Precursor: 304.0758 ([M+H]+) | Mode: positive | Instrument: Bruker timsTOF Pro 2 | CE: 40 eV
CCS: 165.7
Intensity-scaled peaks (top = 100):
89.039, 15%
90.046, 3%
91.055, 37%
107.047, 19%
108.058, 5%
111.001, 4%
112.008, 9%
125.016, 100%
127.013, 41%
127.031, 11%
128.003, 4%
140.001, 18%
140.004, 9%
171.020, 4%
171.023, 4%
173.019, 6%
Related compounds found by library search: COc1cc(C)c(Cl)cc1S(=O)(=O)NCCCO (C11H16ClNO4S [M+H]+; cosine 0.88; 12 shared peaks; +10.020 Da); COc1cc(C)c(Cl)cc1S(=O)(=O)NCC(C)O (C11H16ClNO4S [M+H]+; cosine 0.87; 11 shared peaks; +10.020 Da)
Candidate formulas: C13H18ClNO3S (-3.5 ppm), C10H13N3O8 (-5.7 ppm), C11H11F2N3O5 (+6.1 ppm), C10H19ClFNO4S (-7.3 ppm), C14H16ClF2NS (+8.3 ppm); 52 CHNOPSFCl formulas within 10 ppm
Anyone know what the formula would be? C13H18ClNO3S
Major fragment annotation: 140.001 C7H5ClO+; 125.016 C7H6Cl+; 107.047 C7H7O+; 91.055 C7H7+; 89.039 C7H5+
Diagnostic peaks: 125.016 = chlorobenzyl
Elucidated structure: COc1cc(C)c(Cl)cc1S(=O)(=O)NC1CCCC1
